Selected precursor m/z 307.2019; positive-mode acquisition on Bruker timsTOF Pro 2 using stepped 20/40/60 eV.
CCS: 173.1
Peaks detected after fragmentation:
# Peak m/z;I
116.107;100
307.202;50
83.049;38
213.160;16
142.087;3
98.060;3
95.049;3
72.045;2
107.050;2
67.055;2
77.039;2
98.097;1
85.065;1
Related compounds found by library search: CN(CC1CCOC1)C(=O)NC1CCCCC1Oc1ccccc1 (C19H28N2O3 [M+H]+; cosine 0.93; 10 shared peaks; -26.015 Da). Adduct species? [M+H]+. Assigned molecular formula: C17H26N2O3. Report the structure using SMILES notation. CC(NC(=O)N(C)CC1CCOC1)C(C)Oc1ccccc1.
